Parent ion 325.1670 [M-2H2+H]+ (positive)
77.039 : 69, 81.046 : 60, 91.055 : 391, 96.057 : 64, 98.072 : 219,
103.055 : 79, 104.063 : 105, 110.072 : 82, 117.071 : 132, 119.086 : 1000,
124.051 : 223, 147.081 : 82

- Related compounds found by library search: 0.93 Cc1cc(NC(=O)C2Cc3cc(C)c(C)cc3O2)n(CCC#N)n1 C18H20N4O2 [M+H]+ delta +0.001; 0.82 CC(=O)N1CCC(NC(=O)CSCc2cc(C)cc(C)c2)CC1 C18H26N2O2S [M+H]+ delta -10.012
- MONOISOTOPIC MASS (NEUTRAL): 328.1899
- Candidate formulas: C15H25FN4O3 (-0.1 ppm), C16H29N2O3P (-1.7 ppm), C18H24N4O2 (+3.3 ppm), C11H21FN10O (+8.0 ppm), C15H25F5N2 (-8.4 ppm); 27 CHNOPSFCl formulas within 10 ppm
- Deduce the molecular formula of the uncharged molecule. C18H24N4O2
- Interpreted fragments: 147.081 C10H11O+; 124.051 C5H6N3O+; 119.086 C9H11+; 117.071 C9H9+; 110.072 C5H8N3+; 104.063 C8H8+; 98.072 C4H8N3+; 91.055 C7H7+
- Report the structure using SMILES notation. CN(Cc1nnc(C2CC2)o1)Cc1ccccc1N1CCOCC1
- Which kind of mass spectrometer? Bruker timsTOF Pro 2
- Energy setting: 60 eV
- Collision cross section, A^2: 183.1
